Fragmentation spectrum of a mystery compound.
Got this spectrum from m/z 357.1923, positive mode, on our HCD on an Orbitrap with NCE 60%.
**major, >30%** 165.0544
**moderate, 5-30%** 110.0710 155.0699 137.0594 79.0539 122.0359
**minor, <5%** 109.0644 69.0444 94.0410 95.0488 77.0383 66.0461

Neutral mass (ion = [M+H]+): 357.1923 - 1.0073 = 356.1850 Da.
Searched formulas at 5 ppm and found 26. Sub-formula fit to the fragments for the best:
C19H24N4O3 +0.5 ppm, 100%
C16H25FN4O4 -2.7 ppm, 100%
C14H25ClN8O +2.9 ppm, 100%
C13H25N8O2P +3.4 ppm, 100%
Parsimony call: C19H24N4O3 (+0.5 ppm, RDBE 10) beats C16H25FN4O4, which covers the fragments equally but needs more heteroatom kinds.
Product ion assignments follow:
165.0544 C9H9O3+, loss of C10H16N4
137.0594 C8H9O2+, loss of C11H16N4O
110.0710 C5H8N3+, loss of C14H17NO3
109.0644 C7H9O+, loss of C12H16N4O2
95.0488 C6H7O+, loss of C13H18N4O2
79.0539 C6H7+, loss of C13H18N4O3
Fragmentation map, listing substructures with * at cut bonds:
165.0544 *C(=O)c1ccc(OC)c(OC)c1
137.0594 *c1ccc(OC)c(OC)c1
110.0710 *Nc1ccnc(C)n1
Final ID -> COc1ccc(C(=O)N2CCC(Nc3ccnc(C)n3)CC2)cc1OC | C19H24N4O3
